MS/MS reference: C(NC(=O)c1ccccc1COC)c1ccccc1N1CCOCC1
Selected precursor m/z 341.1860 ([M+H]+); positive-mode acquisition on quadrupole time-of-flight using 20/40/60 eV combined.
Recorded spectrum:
91.0553 22 C7H7+
117.0590 5 C8H7N+
118.0660 15 C8H8N+
120.0818 7 C8H10N+
131.0740 6 C9H9N+
146.0974 17 C10H12N+
148.1129 17 C10H14N+
149.0606 65 C9H9O2+
164.1078 13 C10H14NO+
176.1080 100 C11H14NO+
341.1870 54 C20H25N2O3+
Collision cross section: 179.1
